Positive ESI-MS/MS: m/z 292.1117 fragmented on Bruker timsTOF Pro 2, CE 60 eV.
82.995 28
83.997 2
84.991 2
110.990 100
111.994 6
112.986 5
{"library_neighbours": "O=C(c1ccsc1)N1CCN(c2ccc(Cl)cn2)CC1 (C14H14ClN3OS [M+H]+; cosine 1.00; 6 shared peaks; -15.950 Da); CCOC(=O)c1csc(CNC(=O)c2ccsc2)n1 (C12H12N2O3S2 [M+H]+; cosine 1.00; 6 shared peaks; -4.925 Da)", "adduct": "[M+H]+", "formula": "C14H17N3O2S", "fragments": "110.990 C5H3OS+, 82.995 C4H3S+", "rdbe": "8", "groups": "amide, pyrrolidine, thiophene", "smiles": "CC(C)c1nc(C2CCCN2C(=O)c2ccsc2)no1"}
